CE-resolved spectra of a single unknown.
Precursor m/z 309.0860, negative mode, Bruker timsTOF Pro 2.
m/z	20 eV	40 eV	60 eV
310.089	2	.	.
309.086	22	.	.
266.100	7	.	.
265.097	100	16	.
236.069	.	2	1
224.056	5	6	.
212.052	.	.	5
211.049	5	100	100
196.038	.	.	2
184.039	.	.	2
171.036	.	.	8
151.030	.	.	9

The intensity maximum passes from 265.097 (C14H12F3N2-) at low energy to 211.049 (C10H6F3N2-) at high energy.
1. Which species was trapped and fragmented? [M-H]-
2. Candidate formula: C15H13F3N2O2
3. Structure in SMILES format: O=C(O)C1CCN(c2ccnc3cc(C(F)(F)F)ccc23)C1
